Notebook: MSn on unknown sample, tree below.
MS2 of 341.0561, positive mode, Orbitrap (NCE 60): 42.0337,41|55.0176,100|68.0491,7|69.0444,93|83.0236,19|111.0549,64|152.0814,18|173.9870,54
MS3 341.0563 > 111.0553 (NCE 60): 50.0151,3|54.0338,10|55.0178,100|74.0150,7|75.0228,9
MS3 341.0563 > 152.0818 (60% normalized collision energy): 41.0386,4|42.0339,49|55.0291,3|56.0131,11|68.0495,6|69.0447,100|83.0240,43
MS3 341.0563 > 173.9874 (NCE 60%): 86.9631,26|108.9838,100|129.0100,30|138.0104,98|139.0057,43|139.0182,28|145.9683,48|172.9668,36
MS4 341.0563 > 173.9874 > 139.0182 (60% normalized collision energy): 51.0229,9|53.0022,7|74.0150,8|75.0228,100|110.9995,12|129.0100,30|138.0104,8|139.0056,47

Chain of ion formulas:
C14H15Cl2N4O2+ -(C9H8Cl2N2O)-> C5H7N2O+
C14H15Cl2N4O2+ -(C7H5Cl2NO)-> C7H10N3O+
C14H15Cl2N4O2+ -(C7H9N3O2)-> C7H6Cl2N+ -(Cl)-> C7H6ClN+
How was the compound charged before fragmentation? [M+H]+. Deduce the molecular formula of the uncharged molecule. C14H14Cl2N4O2. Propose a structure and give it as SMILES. c1cc(Cl)c(Cl)cc1NC(=O)CN1CC(c2nc(C)no2)C1.
